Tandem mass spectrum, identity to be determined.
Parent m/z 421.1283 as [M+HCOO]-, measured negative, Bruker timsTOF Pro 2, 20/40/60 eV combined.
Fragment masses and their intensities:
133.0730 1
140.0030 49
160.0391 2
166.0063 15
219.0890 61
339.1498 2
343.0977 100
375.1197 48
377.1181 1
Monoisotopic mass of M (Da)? 376.1302
Looking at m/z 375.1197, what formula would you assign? C18H20ClN4O3-
Based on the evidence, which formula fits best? C18H21ClN4O3
From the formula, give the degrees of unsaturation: 10
Compound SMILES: COc1cccc(Cl)c1CC(=O)NCC1CCn2ncc(C(N)=O)c2C1
